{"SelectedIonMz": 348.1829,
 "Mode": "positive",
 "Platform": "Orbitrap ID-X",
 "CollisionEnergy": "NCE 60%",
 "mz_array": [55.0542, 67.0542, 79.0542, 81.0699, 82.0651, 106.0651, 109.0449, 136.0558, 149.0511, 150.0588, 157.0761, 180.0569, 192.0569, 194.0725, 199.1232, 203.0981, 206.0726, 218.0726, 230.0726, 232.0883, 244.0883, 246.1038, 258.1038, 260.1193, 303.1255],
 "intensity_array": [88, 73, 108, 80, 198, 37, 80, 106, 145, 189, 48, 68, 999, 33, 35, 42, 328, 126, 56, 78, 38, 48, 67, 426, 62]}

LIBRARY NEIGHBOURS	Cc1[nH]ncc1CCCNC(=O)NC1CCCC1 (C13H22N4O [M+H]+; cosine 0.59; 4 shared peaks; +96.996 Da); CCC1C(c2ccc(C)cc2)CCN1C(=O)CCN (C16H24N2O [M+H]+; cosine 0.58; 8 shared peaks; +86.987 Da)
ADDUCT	[M+H]+
FORMULA	C17H22FN5O2
PRECURSOR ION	C17H23FN5O2+
SMILES	CCNC(=O)N1CCC(Cc2n[nH]c(=O)n2-c2ccccc2F)CC1
